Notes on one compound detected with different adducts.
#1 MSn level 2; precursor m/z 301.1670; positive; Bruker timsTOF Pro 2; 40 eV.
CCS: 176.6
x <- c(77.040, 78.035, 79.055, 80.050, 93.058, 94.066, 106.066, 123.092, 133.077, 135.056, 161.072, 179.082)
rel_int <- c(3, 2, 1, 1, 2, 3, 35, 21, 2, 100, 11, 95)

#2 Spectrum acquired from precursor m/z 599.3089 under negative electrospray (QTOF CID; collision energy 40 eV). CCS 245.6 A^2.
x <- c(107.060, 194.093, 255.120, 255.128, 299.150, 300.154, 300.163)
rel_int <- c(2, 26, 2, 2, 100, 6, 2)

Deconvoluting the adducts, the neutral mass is 300.1597 from 301.1670 as [M+H]+; 300.1581 from 599.3089 as [2M-H]-.
formula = C16H20N4O2
fragments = from the [2M-H]- precursor, 299.150 C16H19N4O2-; 194.093 C9H12N3O2-
smiles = c12c(C(=O)NCCc3cccnc3)n[nH]c1C(C)OC(C)C2
